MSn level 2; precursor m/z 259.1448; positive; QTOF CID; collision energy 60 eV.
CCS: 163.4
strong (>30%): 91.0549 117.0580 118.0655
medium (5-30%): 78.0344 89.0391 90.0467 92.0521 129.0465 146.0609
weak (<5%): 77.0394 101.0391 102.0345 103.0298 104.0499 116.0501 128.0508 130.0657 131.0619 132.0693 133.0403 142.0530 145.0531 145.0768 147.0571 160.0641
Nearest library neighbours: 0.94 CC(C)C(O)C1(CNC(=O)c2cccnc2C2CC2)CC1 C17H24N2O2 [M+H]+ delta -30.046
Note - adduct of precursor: [M+H]+
So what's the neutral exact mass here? 258.1368
Candidate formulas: C10H21F3N2S (-0.9 ppm), C12H19FN2O3 (-1.7 ppm), C6H20FN6O2P (+2.3 ppm), C15H18N2O2 (+2.7 ppm), C13H23O3P (-3.7 ppm); 13 CHNOPSFCl formulas within 10 ppm
Neutral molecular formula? C15H18N2O2
Substructures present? amide; alcohol; pyridine
Top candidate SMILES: C(=O)(c1cccnc1C1CC1)N1CC(O)(C2CC2)C1
